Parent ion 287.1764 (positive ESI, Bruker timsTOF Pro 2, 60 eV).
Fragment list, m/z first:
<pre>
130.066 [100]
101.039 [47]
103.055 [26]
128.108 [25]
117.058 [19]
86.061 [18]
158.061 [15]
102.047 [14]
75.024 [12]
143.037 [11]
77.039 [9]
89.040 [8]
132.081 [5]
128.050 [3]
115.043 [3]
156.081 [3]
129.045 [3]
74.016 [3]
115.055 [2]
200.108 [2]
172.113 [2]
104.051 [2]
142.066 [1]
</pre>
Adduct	[M+H]+
Precursor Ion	C17H23N2O2+
Fragments	158.061 C10H8NO+; 130.066 C9H8N+; 128.108 C7H14NO+; 117.058 C8H7N+; 103.055 C8H7+; 102.047 C8H6+; 101.039 C8H5+; 86.061 C4H8NO+
Formula	C17H22N2O2
Groups	amide; benzene ring; alkyne
Name	N'-(3-ethynylphenyl)-N'-methyl-N-propylpentanediamide
Smiles	C#Cc1cccc(N(C)C(=O)CCCC(=O)NCCC)c1
